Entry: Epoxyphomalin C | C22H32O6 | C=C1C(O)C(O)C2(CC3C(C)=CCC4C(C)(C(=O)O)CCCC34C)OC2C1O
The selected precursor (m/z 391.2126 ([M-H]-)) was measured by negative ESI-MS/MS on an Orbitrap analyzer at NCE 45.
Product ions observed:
strong (>30%): 44.9978 [CHO2-] 57.0342 [C3H5O-] 122.0371 [C7H6O2-]
